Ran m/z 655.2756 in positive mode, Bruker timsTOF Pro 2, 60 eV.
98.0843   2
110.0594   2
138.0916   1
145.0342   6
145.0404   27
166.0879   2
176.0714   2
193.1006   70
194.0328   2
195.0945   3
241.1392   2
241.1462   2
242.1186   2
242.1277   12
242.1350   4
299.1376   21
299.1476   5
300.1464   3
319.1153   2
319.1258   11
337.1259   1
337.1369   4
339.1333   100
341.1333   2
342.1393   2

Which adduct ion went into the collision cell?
[2M+Na]+
Formula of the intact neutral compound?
C17H20N2O4
Can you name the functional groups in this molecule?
carboxylic acid; amide; benzene ring
Report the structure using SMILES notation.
Cc1noc(C)c1CC(C)C(=O)NCc1cccc(C(=O)O)c1
